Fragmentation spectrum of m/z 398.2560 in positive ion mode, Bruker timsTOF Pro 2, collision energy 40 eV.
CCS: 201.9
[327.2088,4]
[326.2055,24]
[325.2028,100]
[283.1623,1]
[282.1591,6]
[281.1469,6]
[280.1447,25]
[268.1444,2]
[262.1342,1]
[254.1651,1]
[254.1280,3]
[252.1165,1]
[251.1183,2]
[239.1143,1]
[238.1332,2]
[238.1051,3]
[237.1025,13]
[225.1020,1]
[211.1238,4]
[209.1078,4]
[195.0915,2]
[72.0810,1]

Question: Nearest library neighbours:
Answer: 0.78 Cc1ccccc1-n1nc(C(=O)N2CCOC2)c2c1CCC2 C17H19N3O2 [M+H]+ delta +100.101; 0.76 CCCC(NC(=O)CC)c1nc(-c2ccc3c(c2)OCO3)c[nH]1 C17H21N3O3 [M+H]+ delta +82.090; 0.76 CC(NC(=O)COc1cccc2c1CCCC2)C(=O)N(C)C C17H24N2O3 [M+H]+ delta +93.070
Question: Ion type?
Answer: [M+H]+
Question: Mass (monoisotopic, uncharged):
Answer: 397.2478
Question: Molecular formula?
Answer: C22H31N5O2
Question: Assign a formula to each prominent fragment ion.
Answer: 325.2028 C19H25N4O+, 280.1447 C17H18N3O+, 237.1025 C15H13N2O+
Question: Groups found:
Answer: amide; tertiary amine; benzene ring; piperidine; pyrazole
Question: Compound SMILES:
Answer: CCNC(=O)c1cn(-c2ccccc2)nc1C1CCCN(C(C)C(=O)N(C)C)C1
